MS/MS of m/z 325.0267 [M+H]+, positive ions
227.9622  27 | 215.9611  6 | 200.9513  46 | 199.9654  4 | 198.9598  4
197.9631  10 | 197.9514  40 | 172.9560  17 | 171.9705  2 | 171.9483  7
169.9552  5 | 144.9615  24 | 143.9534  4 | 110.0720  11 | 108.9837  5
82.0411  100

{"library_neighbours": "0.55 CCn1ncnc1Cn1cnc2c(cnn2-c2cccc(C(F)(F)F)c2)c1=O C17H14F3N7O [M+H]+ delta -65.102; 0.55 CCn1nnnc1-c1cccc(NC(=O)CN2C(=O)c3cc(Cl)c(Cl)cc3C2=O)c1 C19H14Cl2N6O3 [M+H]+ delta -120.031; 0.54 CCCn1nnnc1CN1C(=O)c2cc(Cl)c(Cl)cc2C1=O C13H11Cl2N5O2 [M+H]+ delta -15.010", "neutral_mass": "324.0181", "formula": "C13H10Cl2N4O2", "fragments": "200.9513 C8H3Cl2O2+, 197.9514 C8H2Cl2NO+, 82.0411 C3H4N3+", "smiles": "CCn1ncnc1CN1C(=O)c2cc(Cl)c(Cl)cc2C1=O", "instrument": "Bruker timsTOF Pro 2", "collision_energy": "60 eV", "ccs": "169.4"}
